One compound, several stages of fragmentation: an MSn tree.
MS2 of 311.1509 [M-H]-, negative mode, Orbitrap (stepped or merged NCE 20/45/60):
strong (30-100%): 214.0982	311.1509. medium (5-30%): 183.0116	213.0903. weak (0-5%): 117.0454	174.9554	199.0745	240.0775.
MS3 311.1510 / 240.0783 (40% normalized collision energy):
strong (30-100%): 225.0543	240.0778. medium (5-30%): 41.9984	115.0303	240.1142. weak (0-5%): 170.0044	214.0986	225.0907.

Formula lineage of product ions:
C17H19N4O2-, minus C4H9N gives C13H10N3O2-
Q: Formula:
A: C17H20N4O2
Q: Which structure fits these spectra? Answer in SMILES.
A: CCc1cc(=O)nc(-c2cccc(NC(=O)C3CCCN3)c2)[nH]1
